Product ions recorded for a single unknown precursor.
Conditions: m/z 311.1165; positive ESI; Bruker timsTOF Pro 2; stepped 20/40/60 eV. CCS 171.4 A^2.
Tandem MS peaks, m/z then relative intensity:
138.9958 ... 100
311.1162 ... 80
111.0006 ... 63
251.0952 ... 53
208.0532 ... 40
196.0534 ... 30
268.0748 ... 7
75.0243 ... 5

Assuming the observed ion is [M+H]+, M is 311.1165 - 1.0073 = 310.1092 Da.
46 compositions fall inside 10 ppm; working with C15H19ClN2O3 (+2.6 ppm; RDBE 7).
Subformula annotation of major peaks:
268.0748 C13H15ClNO3+, loss of C2H5N
251.0952 C13H16ClN2O+, loss of acetic acid (C2H4O2)
208.0532 C11H11ClNO+, loss of C4H9NO2
196.0534 C10H11ClNO+, loss of C5H9NO2
138.9958 C7H4ClO+, loss of C8H16N2O2
111.0006 C6H4Cl+, loss of C9H16N2O3
75.0243 C6H3+, loss of C9H17ClN2O3
Final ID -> O=C(O)CCN1CCCN(C(=O)c2cccc(Cl)c2)CC1 | C15H19ClN2O3
